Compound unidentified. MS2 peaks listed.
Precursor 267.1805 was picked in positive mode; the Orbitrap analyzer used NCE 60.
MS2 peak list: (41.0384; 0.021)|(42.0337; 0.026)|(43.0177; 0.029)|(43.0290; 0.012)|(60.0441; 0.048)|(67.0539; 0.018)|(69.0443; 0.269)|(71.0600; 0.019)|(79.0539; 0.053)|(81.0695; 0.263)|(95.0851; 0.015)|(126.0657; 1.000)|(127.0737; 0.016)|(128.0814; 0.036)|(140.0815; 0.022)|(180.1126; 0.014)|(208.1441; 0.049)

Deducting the [M+H]+ adduct from the precursor gives 267.1805 - 1.0073 = 266.1732 Da.
How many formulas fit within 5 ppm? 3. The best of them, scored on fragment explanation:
C8H23ClN8 -0.7 ppm, 7%
C12H26O6 +1.1 ppm, 0%
C13H22N4O2 -4.0 ppm, 100%
Assigning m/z 60.0441 as C2H6NO+ works for C13H22N4O2; the same peak has no subformula in C8H23ClN8.
Assigned: C13H22N4O2; ppm error -4.0; rings + double bonds 5.
Key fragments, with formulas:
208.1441 C11H18N3O+, loss of C2H5NO
128.0814 C5H10N3O+, loss of C8H13NO
126.0657 C5H8N3O+, loss of C8H15NO
81.0695 C6H9+, loss of C7H14N4O2
79.0539 C6H7+, loss of C7H16N4O2
60.0441 C2H6NO+, loss of C11H17N3O
The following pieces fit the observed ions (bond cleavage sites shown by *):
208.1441 *C1CCCCC1Cc1nn(C)c(=O)n1C
128.0814 *Cc1nn(C)c(=O)n1C
126.0657 *Cc1nn(C)c(=O)n1C
81.0695 *C1CCCCC1*
These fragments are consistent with rac-N-[(1R,2R)-2-[(1,4-dimethyl-5-oxo-4,5-dihydro-1H-1,2,4-triazol-3-yl)methyl]cyclohexyl]acetamide, C13H22N4O2 (CC(=O)NC1CCCCC1Cc1nn(C)c(=O)n1C).
